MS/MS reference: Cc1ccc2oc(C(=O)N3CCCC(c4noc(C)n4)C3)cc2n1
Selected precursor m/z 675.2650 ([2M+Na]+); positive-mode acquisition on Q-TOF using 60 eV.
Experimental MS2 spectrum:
	111.055 : 19 = C5H7N2O+
	135.081 : 10
	167.025 : 42 = C10H3N2O+
	175.086 : 8 = C10H11N2O+
	349.128 : 100 = C17H18N4NaO3+
